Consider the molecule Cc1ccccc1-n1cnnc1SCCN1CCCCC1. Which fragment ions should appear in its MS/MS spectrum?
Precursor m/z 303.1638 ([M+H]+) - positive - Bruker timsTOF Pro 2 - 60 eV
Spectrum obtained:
ProductMz    int [%]      Annotation
69.070       8            C5H9+
84.081       13           C5H10N+
91.055       2            C7H7+
110.097      3            C7H12N+
112.112      100          C7H14N+
